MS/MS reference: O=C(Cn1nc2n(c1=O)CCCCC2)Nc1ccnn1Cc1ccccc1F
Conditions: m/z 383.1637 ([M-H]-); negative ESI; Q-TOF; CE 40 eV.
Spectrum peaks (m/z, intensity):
strong (>30%): 170.073 [C10H8N3-]
medium (5-30%): 108.020 [C4H2N3O-] 142.067 152.083 [C7H10N3O-] 168.057 [C10H6N3-] 234.100 383.164 [C19H20FN6O2-]
weak (<5%): 245.084
